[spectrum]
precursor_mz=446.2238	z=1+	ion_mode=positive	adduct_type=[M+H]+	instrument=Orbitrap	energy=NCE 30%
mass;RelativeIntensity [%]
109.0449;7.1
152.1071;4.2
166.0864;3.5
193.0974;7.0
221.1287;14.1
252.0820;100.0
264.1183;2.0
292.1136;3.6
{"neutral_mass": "445.2166", "formula": "C27H28FN3O2", "fragments": "292.1136 C19H15FNO+; 252.0820 C16H11FNO+; 221.1287 C12H17N2O2+; 193.0974 C10H13N2O2+; 166.0864 C9H12NO2+; 152.1071 C9H14NO+; 109.0449 C7H6F+", "diagnostic_ions": "109.0449 = fluorobenzyl", "smiles": "C1CC2CN(C(=O)c3cc4ccccc4n3Cc3ccccc3F)CCC2N(C2CC2)C1=O"}
